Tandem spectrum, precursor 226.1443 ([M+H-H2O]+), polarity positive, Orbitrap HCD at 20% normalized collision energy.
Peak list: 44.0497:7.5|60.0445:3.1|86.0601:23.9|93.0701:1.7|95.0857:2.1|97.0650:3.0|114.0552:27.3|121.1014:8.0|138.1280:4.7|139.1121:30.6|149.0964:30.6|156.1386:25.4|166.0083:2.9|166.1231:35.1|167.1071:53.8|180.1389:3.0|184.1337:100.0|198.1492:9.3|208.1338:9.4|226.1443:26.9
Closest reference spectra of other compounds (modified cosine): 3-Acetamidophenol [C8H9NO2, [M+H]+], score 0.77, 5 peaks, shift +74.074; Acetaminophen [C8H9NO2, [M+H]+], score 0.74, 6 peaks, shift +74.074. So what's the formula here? C12H21NO4. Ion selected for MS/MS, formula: C12H20NO3+. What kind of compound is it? Fatty acids and conjugates. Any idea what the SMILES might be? C(CCCC(C)C(=O)O)C(=O)C(C)NC(C)=O.
